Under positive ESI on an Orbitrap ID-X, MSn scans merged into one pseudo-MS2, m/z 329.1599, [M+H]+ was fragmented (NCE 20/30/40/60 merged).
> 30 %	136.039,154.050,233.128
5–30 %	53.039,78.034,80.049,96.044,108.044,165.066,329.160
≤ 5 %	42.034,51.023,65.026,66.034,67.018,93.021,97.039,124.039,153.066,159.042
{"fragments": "233.128 C13H17N2O2+, 165.066 C8H9N2O2+, 136.039 C7H6NO2+, 108.044 C6H6NO+, 96.044 C5H6NO+, 80.049 C5H6N+, 78.034 C5H4N+, 53.039 C4H5+", "formula": "C17H20N4O3", "smiles": "Cn1cccc(C(=O)N2CCC(COc3ncccn3)CC2)c1=O"}
